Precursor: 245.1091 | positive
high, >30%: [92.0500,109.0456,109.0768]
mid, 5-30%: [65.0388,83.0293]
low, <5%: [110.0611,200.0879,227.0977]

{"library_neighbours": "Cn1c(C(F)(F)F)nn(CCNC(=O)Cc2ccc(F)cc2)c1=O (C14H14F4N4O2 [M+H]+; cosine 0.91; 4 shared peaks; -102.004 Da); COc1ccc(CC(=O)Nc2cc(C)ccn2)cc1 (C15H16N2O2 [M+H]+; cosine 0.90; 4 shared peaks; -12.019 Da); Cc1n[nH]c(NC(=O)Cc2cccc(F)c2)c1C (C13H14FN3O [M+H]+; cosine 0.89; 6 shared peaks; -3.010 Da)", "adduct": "[M+H]+", "formula": "C14H13FN2O", "fragments": "227.0977 C14H12FN2+; 109.0456 C7H6F+; 92.0500 C6H6N+", "groups": "amide; benzene ring; pyridine; aryl fluoride", "smiles": "Cc1ccc(NC(=O)Cc2ccccc2F)nc1", "instrument": "Bruker timsTOF Pro 2", "collision_energy": "40 eV", "ccs": "152.8"}
